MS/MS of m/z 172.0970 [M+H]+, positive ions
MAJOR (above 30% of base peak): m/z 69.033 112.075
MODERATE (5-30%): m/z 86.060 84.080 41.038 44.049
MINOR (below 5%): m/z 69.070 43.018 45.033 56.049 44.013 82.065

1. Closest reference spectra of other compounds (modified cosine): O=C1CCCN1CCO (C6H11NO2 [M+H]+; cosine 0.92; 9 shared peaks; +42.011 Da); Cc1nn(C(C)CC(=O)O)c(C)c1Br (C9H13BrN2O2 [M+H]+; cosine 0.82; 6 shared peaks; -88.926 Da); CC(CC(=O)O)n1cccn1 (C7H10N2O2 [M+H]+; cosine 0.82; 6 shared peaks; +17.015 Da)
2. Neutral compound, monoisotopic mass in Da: 171.0895
3. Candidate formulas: C8H13NO3 (+1.1 ppm)
4. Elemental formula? C8H13NO3
5. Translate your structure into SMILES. CC(CC(=O)O)N1CCCC1=O
6. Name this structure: 3-(2-oxopyrrolidin-1-yl)butanoic acid
7. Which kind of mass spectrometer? Orbitrap ID-X
8. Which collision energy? 60% (normalized)
